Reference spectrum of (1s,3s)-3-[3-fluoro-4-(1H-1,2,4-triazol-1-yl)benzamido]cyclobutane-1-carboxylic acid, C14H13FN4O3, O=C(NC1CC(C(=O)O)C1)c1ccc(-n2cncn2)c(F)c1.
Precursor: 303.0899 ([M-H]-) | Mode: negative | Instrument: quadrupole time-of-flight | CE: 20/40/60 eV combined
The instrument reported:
strong (>30%): 115.030 162.048 [C8H5FN3-] 303.089 [C14H12FN4O3-]
medium (5-30%): 142.041 [C8H4N3-] 231.068 [C11H8FN4O-] 259.100 [C13H12FN4O-]
weak (<5%): 205.053 [C9H6FN4O-]
CCS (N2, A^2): 179.2
